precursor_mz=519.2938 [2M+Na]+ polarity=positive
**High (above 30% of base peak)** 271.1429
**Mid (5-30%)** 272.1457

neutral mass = 248.1525
formula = C14H20N2O2
instrument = Bruker timsTOF Pro 2
collision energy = 20/40/60 eV combined
ccs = 232.1
